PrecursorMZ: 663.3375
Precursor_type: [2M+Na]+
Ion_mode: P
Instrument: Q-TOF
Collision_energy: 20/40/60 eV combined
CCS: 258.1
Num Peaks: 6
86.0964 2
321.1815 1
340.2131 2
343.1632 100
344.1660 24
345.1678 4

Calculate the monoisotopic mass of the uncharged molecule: 320.1736
Give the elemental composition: C17H24N2O4
Can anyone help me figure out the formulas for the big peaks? 343.1632 C17H24N2NaO4+
rdbe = 7
What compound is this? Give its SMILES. CCOC1CC(NC(=O)CCNC(=O)c2ccco2)C12CCC2
